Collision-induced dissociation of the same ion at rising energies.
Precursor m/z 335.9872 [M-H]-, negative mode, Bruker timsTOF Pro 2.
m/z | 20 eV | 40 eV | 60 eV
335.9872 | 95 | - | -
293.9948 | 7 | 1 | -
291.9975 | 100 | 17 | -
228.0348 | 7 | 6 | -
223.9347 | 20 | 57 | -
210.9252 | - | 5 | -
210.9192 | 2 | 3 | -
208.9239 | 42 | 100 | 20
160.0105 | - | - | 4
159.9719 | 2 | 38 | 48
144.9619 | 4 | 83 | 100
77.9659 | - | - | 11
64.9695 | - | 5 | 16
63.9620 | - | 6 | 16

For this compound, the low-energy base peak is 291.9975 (C11H12Cl2NO2S-) and the high-energy base peak is 144.9619 (C6H3Cl2-).
Exercise: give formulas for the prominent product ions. 291.9975 C11H12Cl2NO2S-, 223.9347 C6H4Cl2NO2S-, 208.9239 C6H3Cl2O2S-, 144.9619 C6H3Cl2-, 77.9659 NO2S-, 64.9695 HO2S-, 63.9620 O2S-. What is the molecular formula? C12H13Cl2NO4S. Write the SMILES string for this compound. O=C(O)C1CCN(S(=O)(=O)c2cc(Cl)cc(Cl)c2)CC1.
